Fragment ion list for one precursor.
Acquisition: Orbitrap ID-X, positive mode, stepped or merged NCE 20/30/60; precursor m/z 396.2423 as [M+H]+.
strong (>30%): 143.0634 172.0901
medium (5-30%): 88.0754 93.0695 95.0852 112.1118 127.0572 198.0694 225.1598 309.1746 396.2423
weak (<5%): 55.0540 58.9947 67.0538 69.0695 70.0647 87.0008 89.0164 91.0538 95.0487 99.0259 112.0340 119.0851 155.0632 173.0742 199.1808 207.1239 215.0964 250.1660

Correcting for [M+H]+, the parent compound comes out at 396.2423 - 1.0073 = 395.2350 Da.
Q: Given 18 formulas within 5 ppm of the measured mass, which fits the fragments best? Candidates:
C14H34ClN9S +1.0 ppm, 91%
C19H33N5O2S -1.2 ppm, 100%
C16H34FN5O3S -4.1 ppm, 92%
We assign C19H33N5O2S, which fits the MS/MS peaks best (-1.2 ppm; RDBE = 6).
Annotated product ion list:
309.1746 C15H25N4OS+, loss of morpholine (C4H9NO)
225.1598 C12H21N2O2+, loss of C7H13N3S
198.0694 C8H12N3OS+, loss of C11H22N2O
172.0901 C7H14N3S+, loss of C12H20N2O2
143.0634 C6H11N2S+, loss of C13H23N3O2
112.1118 C7H14N+, loss of C12H20N4O2S
95.0852 C7H11+, loss of C12H23N5O2S
93.0695 C7H9+, loss of C12H25N5O2S
88.0754 C4H10NO+, loss of C15H24N4OS
Rough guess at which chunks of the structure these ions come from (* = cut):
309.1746 *C1(CNC(=O)NCc2nnc(C(C)(C)C)s2)CCCCC1
225.1598 *C(=O)NCC1(N2CCOCC2)CCCCC1
198.0694 *C(=O)NCc1nnc(C(C)(C)C)s1
172.0901 *NCc1nnc(C(C)(C)C)s1
In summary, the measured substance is CC(C)(C)c1nnc(CNC(=O)NCC2(N3CCOCC3)CCCCC2)s1, of composition C19H33N5O2S.
